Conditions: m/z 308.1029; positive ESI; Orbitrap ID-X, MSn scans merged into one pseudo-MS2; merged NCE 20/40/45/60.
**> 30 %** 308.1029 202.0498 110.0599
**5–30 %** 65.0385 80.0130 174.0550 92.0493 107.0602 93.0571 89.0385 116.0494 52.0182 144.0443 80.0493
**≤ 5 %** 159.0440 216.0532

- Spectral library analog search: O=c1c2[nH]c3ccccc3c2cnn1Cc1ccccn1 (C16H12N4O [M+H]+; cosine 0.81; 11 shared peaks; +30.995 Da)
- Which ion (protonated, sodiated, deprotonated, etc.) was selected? [M+H]+
- Possible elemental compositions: C17H13N3O3 (-0.2 ppm), C9H17N5O5S (+1.9 ppm), C7H19F2N5O2S2 (+2.6 ppm), C11H19Cl2N5O (-3.4 ppm); 22 CHNOPSFCl formulas within 5 ppm
- Suggest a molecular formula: C17H13N3O3
- Interpreted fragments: 216.0532 C11H8N2O3+, 93.0571 C6H7N+, 92.0493 C6H6N+, 89.0385 C7H5+, 80.0493 C5H6N+, 80.0130 C4H2NO+, 65.0385 C5H5+
- Notes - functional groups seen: benzene ring, pyridine
- Structure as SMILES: O=c1ccc(-c2ccc3c(c2)OCO3)nn1Cc1cccnc1
